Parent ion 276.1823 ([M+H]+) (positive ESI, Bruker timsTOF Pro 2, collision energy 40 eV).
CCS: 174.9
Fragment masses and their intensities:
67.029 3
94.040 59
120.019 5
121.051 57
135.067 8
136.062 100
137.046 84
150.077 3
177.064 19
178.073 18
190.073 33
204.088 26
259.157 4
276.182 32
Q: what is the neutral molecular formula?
C14H21N5O
Q: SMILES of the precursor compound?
CCC(Cc1nc(-c2nccc(N)n2)no1)C(C)(C)C
Best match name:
2-[5-(2-ethyl-3,3-dimethylbutyl)-1,2,4-oxadiazol-3-yl]pyrimidin-4-amine
